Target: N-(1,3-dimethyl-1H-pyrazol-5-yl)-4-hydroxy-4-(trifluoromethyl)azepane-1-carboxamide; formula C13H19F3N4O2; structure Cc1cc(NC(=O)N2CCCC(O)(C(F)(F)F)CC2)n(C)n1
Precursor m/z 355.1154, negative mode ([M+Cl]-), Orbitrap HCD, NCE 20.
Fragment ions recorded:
319.139 999 C13H18F3N4O2-
308.992 27
249.135 45 C12H17N4O2-
182.079 108
112.076 77 C6H10NO-
